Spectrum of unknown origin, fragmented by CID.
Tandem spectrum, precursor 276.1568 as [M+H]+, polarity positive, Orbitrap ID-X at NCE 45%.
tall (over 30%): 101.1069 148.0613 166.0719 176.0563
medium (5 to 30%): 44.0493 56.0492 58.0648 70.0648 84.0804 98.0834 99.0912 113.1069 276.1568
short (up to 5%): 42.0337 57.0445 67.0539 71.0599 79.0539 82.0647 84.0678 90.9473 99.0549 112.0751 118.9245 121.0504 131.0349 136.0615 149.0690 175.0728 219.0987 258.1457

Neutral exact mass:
275.1495
Which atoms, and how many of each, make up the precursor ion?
C12H18N7O+
Seeing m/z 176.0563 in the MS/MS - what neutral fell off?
C5H12N2
What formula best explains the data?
C12H17N7O
Which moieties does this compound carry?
amide; secondary amine; piperazine; imidazole; pyrimidine
Compound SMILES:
CC1CNCCN1C(=O)Cn1cnc2c(N)ncnc21
